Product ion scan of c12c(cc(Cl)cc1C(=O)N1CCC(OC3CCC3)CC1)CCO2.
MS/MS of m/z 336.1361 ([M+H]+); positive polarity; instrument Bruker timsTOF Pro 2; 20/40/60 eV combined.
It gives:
Strong: [181.006 [C9H6ClO2+]]
Medium: [336.137 [C18H23ClNO3+],282.090 [C14H17ClNO3+],264.080 [C14H15ClNO2+],125.016 [C7H6Cl+],118.042]
Weak: [89.039 [C7H5+]]
CCS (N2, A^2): 182.6
